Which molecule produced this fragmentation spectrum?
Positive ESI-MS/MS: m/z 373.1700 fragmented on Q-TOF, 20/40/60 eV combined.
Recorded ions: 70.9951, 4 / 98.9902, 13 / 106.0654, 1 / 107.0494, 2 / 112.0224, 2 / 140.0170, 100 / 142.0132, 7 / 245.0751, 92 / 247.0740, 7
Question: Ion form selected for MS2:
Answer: [M+H]+
Question: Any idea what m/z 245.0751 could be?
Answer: C13H13N2OS+
Question: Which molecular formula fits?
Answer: C19H24N4O2S
Question: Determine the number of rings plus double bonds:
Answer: 10
Question: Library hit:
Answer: N-{4-[(4-acetylpiperazin-1-yl)methyl]phenyl}-2,5-dimethyl-1,3-thiazole-4-carboxamide
Question: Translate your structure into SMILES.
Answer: CC(=O)N1CCN(Cc2ccc(NC(=O)c3nc(C)sc3C)cc2)CC1
